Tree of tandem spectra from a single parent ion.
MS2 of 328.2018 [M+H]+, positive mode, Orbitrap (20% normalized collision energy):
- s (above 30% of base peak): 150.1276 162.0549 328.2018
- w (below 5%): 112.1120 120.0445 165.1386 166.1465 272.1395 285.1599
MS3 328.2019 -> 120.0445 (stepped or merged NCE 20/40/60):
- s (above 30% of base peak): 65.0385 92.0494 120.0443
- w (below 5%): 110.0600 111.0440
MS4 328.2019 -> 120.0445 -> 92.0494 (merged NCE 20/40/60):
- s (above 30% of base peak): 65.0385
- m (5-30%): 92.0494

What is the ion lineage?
C19H26N3O2+ -(C12H20N2O)-> C7H6NO+ -(CO)-> C6H6N+
formula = C19H25N3O2
smiles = C1C(N2CC3CCCC3C2)CN1C(=O)c1ccc(NC(C)=O)cc1
